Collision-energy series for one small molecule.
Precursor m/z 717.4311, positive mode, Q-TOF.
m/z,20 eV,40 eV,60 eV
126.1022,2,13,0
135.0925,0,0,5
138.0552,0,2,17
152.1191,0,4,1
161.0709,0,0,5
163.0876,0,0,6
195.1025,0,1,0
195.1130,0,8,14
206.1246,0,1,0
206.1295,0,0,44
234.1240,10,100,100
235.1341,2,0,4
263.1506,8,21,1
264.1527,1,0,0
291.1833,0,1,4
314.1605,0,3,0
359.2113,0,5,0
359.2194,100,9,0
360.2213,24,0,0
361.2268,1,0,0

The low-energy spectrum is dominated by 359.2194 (C18H27N6O2+), the high-energy spectrum by 234.1240 (C12H16N3O2+).
ADDUCT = [2M+H]+
FRAGMENTS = 359.2194 C18H27N6O2+, 263.1506 C13H19N4O2+, 234.1240 C12H16N3O2+, 206.1295 C11H16N3O+, 195.1130 C10H15N2O2+, 138.0552 C7H8NO2+, 126.1022 C6H12N3+
FORMULA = C18H26N6O2
SMILES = O=C1CC(C(=O)N(C)CCn2cccn2)C(c2cnn(C)c2C)N1CC
